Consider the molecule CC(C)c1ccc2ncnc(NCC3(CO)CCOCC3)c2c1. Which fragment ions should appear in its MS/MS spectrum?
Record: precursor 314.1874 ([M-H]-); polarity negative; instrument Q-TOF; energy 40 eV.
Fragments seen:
SHORT	83.0499; 159.0929; 170.0723
MEDIUM	113.0610; 171.0808; 314.1870
TALL	186.1037
